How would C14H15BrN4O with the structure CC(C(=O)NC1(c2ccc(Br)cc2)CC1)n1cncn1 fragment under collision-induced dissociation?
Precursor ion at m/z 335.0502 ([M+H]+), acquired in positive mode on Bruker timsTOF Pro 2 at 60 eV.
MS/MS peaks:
116.063/100 [C9H8+]
115.055/63 [C9H7+]
104.063/54
102.047/50
130.066/41 [C9H8N+]
70.040/26 [C2H4N3+]
156.081/19 [C11H10N+]
180.965/16 [C8H6Br+]
141.070/15
